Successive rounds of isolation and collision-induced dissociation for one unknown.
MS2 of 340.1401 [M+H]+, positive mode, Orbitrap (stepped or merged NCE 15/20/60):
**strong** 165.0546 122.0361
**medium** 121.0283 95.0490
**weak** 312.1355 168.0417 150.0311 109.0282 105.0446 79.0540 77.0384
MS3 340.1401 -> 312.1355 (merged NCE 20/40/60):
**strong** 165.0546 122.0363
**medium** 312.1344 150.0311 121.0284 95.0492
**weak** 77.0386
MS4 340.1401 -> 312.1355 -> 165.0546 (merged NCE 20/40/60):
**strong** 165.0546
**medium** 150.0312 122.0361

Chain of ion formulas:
C17H18N5O3+ -(N2)-> C17H18N3O3+ -(C8H9N3)-> C9H9O3+
Determine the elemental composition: C17H17N5O3
Proposed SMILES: COc1cccc(C(=O)Nc2ccc(C)c(-n3cnnn3)c2)c1OC
